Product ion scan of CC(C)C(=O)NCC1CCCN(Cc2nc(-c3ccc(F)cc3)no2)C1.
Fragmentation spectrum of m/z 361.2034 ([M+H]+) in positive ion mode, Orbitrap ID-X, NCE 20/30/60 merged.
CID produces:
58.0648 683
84.0803 38
96.0804 38
98.0960 40
110.0960 79
127.1226 43
197.1648 999
361.2035 135
